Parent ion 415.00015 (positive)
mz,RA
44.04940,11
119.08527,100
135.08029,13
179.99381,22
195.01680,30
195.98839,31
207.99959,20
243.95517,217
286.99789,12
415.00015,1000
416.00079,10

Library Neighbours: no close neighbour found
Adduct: [M+H]+
Neutral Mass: 413.9933
Formula: C16H15ClN2O3S3
Smiles: CSc1nc2ccc(S(=O)(=O)NCCOc3ccc(Cl)cc3)cc2s1
Instrument: Orbitrap ID-X
Collision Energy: NCE 20
